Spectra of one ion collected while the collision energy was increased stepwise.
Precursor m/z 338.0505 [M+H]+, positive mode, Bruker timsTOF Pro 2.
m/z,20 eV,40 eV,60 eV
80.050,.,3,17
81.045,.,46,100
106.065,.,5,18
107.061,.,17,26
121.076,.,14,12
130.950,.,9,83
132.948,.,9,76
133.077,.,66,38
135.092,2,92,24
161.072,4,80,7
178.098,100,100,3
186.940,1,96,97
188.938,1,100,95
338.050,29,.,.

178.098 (C9H12N3O+) dominates at low energy and 81.045 (C4H5N2+) at high energy.
Which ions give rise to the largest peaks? 186.940 C6H4BrO2+; 178.098 C9H12N3O+; 161.072 C9H9N2O+; 135.092 C8H11N2+; 133.077 C8H9N2+; 130.950 C4H4Br+; 121.076 C7H9N2+; 107.061 C6H7N2+. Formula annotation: C14H16BrN3O2. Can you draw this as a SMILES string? Cc1cc(Br)oc1C(=O)N1CCCC(c2ccn[nH]2)C1.
